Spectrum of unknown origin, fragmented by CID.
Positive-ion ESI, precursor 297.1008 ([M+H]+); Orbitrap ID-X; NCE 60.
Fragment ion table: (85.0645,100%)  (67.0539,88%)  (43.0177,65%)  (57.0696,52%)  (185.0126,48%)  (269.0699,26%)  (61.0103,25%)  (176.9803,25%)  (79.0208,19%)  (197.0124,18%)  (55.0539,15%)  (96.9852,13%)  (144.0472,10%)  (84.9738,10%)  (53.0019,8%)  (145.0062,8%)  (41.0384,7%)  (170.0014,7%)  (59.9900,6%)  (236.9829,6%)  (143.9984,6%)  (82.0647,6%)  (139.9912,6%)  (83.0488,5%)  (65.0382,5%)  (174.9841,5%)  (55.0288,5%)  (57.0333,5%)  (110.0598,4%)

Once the [M+H]+ adduct is accounted for, M = 297.1008 - 1.0073 = 296.0935 Da.
Against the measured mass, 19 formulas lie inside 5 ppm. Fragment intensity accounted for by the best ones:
C7H17ClN8OS +0.2 ppm, 94%
C11H18ClFN2O4 -1.3 ppm, 81%
C12H16N4O3S -2.7 ppm, 95%
Top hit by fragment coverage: C12H16N4O3S [-2.7 ppm, RDBE 7]
Given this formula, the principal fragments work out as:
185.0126 C5H5N4O2S+, loss of C7H12O
85.0645 C5H9O+, loss of C7H8N4O2S
67.0539 C5H7+, loss of C7H10N4O3S
57.0696 C4H9+, loss of C8H8N4O3S; butyl cation
43.0177 C2H3O+, loss of C10H14N4O2S
Output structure CCOC(=O)c1ncn2nc(NCC3CCCO3)sc12, formula C12H16N4O3S.
